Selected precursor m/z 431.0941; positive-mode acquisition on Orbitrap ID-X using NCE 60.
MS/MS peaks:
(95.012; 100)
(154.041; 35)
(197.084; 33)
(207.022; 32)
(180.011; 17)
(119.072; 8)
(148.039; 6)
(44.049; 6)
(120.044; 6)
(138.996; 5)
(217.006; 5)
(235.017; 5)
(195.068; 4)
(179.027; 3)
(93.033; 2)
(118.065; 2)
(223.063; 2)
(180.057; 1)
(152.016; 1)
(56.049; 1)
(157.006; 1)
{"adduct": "[M+H]+", "neutral_mass": "430.0866", "fragments": "207.022 C9H7N2O2S+; 197.084 C10H14ClN2+; 154.041 C8H9ClN+", "formula": "C20H19ClN4O3S", "groups": "amide; aniline nitrogen; benzene ring; piperazine; furan; thiazole; aryl chloride", "smiles": "N1(C(=O)Cc2csc(NC(=O)c3ccco3)n2)CCN(c2cccc(Cl)c2)CC1"}
